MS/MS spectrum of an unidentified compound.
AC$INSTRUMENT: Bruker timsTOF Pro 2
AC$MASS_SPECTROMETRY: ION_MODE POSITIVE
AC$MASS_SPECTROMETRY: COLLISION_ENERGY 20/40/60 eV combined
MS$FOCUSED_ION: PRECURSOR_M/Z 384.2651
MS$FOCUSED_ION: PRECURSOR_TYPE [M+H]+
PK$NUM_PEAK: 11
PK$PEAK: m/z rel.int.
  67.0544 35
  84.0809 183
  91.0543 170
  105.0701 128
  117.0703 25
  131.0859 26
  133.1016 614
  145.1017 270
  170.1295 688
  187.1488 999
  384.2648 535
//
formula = C23H33N3O2
smiles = CC(C)c1ccc(C2(C(=O)N3CCCC(N4CCNC4=O)C3)CCCC2)cc1
